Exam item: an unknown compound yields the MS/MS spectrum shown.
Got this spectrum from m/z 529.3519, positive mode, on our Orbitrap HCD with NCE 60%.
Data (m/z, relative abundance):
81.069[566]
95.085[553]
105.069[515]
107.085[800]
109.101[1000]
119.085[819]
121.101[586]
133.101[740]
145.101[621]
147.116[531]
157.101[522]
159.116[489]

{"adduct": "[M+H]+", "neutral_mass": "528.3451", "precursor_ion": "C32H49O6+", "fragments": "145.101 C11H13+, 133.101 C10H13+, 119.085 C9H11+, 109.101 C8H13+, 107.085 C8H11+", "formula": "C32H48O6", "rdbe": "9", "class": "Prenol lipids", "groups": "ester, ketone, alcohol, epoxide, steroid-type tetracycle", "name": "Alisol C monoacetate", "smiles": "CC(=O)OC(CC(C)C1=C2CC(O)C3C4(C)CCC(=O)C(C)(C)C4CCC3(C)C2(C)CC1=O)C1OC1(C)C"}
